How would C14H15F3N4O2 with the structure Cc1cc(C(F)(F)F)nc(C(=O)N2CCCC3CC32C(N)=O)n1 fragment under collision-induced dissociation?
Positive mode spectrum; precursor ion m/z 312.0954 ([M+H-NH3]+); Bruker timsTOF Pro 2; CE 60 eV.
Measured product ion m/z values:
Ion m/z              RelativeIntensity    Ion
--------------------------------------------------------------
80.0499              56                   C5H6N+
91.0302              48
92.0373              83                   C5H4N2+
94.0662              62
96.0249              85
114.0159             105
116.0307             60
122.0608             21
134.0218             71
141.0268             521
161.0332             999                  C6H4F3N2+
179.0442             51
